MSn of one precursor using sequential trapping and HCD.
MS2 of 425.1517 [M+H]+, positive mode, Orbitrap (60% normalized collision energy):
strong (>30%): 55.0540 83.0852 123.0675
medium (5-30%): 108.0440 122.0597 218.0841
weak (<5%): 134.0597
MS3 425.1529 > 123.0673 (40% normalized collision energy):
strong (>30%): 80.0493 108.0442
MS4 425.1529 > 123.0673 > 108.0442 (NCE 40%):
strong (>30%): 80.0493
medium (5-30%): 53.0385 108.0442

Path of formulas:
C23H25N2O4S+ -(C16H16NO3S)-> C7H9NO+ -(CH3)-> C6H6NO+
Top-ranked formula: C23H24N2O4S. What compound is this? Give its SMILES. COc1ccc(N(C(=O)C2CCCCC2)S(=O)(=O)c2cccc3cccnc23)cc1.
